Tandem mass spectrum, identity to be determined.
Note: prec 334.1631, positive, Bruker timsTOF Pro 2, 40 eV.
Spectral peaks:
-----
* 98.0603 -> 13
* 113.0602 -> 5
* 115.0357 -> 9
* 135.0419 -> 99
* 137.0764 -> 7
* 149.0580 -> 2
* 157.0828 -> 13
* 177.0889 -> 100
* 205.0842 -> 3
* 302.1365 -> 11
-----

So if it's [M+H]+, the molecule itself is 334.1631 - 1.0073 = 333.1558 Da.
Mass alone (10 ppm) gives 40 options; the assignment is C16H22F3NO3, error +1.9 ppm, RDBE 5.
Subformula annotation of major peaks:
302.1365 C15H19F3NO2+, loss of methanol (CH4O)
177.0889 C9H12F3+, loss of C7H11NO3
157.0828 C9H11F2+, loss of C7H12FNO3
137.0764 C9H10F+, loss of C7H13F2NO3
135.0419 C6H6F3+, loss of C10H17NO3
115.0357 C6H5F2+, loss of C10H18FNO3
113.0602 C6H9O2+, loss of C10H14F3NO
98.0603 C5H8NO+, loss of C11H15F3O2
Each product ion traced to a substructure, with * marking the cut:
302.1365 *C(=O)C1(CNC(=O)C2C3CCC(CC3)C2C(F)(F)F)CC1
177.0889 *C1C2CCC(CC2)C1C(F)(F)F
113.0602 *CC1(C(=O)OC)CC1
Our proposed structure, COC(=O)C1(CNC(=O)C2C3CCC(CC3)C2C(F)(F)F)CC1, matches the formula C16H22F3NO3.
